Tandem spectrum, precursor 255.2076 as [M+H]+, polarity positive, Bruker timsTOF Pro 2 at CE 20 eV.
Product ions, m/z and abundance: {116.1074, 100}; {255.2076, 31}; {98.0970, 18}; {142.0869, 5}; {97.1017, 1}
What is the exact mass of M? 254.1994
Deduce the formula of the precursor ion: C14H27N2O2+
Annotated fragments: 142.0869 C7H12NO2+; 116.1074 C6H14NO+; 98.0970 C6H12N+
Deduce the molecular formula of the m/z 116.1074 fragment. C6H14NO+
Single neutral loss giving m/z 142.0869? C7H15N
Composition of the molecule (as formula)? C14H26N2O2
What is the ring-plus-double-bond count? 3
functional_groups: urea, morpholine
Give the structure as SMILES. CC1CN(C(=O)NCC2(C)CCCC2)CC(C)O1
Proposed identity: 2,6-dimethyl-N-[(1-methylcyclopentyl)methyl]morpholine-4-carboxamide
